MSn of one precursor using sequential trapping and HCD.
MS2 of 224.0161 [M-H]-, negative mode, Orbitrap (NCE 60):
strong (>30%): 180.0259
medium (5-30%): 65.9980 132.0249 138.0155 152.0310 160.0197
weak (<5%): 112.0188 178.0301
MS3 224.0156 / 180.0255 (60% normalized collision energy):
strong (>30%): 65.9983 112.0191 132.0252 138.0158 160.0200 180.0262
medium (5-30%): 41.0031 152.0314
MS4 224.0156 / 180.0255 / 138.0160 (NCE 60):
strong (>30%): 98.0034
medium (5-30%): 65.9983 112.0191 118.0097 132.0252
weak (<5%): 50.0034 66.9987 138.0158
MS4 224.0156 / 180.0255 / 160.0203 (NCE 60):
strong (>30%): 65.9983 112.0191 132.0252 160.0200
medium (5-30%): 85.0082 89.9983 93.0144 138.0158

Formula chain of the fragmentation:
C10H4F2NO3-, minus CO2 gives C9H4F2NO-, minus C2H2O gives C7H2F2N-
C10H4F2NO3-, minus CO2 gives C9H4F2NO-, minus FH gives C9H3FNO-
1. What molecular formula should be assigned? C10H5F2NO3
2. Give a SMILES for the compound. O=C(O)c1c[nH]c2cc(F)c(F)cc2c1=O
